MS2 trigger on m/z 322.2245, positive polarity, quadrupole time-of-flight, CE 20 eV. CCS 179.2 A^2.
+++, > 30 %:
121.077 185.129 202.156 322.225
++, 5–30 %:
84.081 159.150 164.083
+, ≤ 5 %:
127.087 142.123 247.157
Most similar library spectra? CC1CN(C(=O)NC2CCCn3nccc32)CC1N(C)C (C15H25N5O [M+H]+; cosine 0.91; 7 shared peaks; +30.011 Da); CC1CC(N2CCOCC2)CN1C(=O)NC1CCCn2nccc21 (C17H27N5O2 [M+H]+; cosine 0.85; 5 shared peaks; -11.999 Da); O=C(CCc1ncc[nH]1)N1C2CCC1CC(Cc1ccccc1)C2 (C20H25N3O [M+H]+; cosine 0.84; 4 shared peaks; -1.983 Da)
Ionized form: [M+H]+
Candidate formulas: C13H28FN5O3 (-1.2 ppm), C16H27N5O2 (+2.3 ppm), C14H32N3O3P (-2.8 ppm), C15H31NO6 (+6.5 ppm), C13H31N5O2S (-8.2 ppm); 10 CHNOPSFCl formulas within 10 ppm
Molecular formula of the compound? C16H27N5O2
Precursor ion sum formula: C16H28N5O2+
Formula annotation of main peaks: 202.156 C9H20N3O2+, 185.129 C9H17N2O2+, 164.083 C8H10N3O+, 159.150 C8H19N2O+, 127.087 C6H11N2O+, 121.077 C7H9N2+, 84.081 C5H10N+
rdbe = 6
Best-matching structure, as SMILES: CC1C(N(C)CCO)CCN1C(=O)NC1CCCn2nccc21
